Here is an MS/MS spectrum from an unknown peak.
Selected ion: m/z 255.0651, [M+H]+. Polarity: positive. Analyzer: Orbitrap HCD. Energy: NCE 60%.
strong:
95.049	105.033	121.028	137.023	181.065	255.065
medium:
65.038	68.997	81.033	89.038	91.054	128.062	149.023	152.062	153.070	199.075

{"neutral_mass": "254.0579", "precursor_ion": "C15H11O4+", "formula": "C15H10O4", "rdbe": "11", "groups": "phenol; benzene ring", "smiles": "O=c1c(O)c(-c2ccccc2)oc2cc(O)ccc12", "name": "3,7-dihydroxyflavone"}
